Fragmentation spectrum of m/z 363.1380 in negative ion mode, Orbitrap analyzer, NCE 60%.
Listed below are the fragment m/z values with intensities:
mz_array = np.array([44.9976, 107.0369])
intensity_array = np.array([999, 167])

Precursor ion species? [M+HCOO]-. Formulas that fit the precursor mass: C17H22N2O2S (-1.3 ppm), C14H20F2N2O4 (+2.1 ppm), C9H24ClFN6OS (-2.2 ppm), C17H19F5 (-2.8 ppm); 24 CHNOPSFCl formulas within 5 ppm. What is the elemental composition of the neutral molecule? C17H22N2O2S. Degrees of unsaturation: 8. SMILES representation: CCOc1ccc(NC(=O)NCC(C)(C)c2ccsc2)cc1.
